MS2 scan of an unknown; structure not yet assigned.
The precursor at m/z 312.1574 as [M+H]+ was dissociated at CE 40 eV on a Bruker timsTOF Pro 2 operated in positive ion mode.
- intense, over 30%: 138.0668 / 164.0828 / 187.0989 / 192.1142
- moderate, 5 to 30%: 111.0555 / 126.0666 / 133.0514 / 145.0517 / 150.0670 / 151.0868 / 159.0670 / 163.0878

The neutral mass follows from [M+H]+ as 312.1574 - 1.0073 = 311.1501 Da.
Elemental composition C15H17N7O (+2.1 ppm, RDBE 11), picked from 31 formulas within 10 ppm.
Observed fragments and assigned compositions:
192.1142 C10H14N3O+, loss of C5H4N4
187.0989 C10H11N4+, loss of C5H7N3O
164.0828 C8H10N3O+, loss of C7H8N4
159.0670 C8H7N4+, loss of C7H11N3O
138.0668 C6H8N3O+, loss of C9H10N4
Product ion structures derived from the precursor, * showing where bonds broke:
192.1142 *C1CCCN(c2nccn(C)c2=O)C1
187.0989 *CCCC(C*)Nc1cnc(C#N)cn1
The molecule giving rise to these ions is Cn1ccnc(N2CCCC(Nc3cnc(C#N)cn3)C2)c1=O (C15H17N7O).
